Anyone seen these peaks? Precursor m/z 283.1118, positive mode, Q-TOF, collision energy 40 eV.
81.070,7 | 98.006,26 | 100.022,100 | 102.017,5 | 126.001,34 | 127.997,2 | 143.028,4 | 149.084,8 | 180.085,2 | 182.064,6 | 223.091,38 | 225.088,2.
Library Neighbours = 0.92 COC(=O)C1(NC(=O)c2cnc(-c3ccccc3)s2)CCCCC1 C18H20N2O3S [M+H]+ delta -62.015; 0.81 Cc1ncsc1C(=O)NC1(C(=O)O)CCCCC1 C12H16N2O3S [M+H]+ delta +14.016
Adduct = [M+H]+
Formula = C13H18N2O3S
Groups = ester; amide; methoxy; thiazole
Smiles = COC(=O)C1(NC(=O)c2cnc(C)s2)CCCCC1
